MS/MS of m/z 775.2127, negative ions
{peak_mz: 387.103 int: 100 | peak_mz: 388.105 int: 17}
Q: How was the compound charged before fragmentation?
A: [2M-H]-
Q: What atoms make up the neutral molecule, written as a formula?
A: C16H21FN2O6S
Q: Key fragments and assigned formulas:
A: 387.103 C16H20FN2O6S-
Q: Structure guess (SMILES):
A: CS(=O)(=O)N1CCC(N(CC(=O)O)C(=O)COc2ccccc2F)CC1
Q: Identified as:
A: 2-[2-(2-fluorophenoxy)-N-(1-methanesulfonylpiperidin-4-yl)acetamido]acetic acid
Q: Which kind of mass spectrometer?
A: Bruker timsTOF Pro 2
Q: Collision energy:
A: 20 eV
Q: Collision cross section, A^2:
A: 267.9
